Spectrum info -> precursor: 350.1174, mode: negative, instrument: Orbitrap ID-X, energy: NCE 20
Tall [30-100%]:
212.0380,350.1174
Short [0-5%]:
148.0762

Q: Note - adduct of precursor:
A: [M-H]-
Q: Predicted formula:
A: C16H21N3O4S
Q: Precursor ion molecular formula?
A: C16H20N3O4S-
Q: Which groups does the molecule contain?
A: amide; lactam; sulfonamide; benzene ring; piperazine
Q: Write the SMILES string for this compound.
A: CC(=O)Nc1cc(S(=O)(=O)N2CCN(C3CC3)C(=O)C2)ccc1C
